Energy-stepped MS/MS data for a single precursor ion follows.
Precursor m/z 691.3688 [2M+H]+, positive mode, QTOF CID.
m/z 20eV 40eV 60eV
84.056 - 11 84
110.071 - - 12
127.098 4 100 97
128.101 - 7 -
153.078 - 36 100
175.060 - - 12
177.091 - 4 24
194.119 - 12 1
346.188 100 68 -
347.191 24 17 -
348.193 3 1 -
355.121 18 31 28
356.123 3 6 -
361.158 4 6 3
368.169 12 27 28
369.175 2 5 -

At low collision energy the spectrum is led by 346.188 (C17H24N5O3+); at high energy, 153.078 (C6H9N4O+) takes over.
Formula: C17H23N5O3
Compound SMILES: CC(NC(=O)NCC(C)(C)c1ccc2c(c1)OCO2)c1nncn1C
